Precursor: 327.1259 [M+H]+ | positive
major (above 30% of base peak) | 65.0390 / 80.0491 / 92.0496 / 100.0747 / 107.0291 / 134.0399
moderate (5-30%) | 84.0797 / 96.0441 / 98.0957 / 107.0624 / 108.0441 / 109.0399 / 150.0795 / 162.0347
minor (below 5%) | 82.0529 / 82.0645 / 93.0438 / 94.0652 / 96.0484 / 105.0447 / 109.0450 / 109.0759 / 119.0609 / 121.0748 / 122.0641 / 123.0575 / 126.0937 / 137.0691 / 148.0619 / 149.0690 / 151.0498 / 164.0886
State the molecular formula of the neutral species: C17H15FN4O2
Resolved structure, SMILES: c1cc(F)cc2cc(C(=O)N3CCc4c(ncn(C)c4=O)C3)[nH]c12
Instrument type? Bruker timsTOF Pro 2
Collision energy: 60 eV
CCS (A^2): 182.1
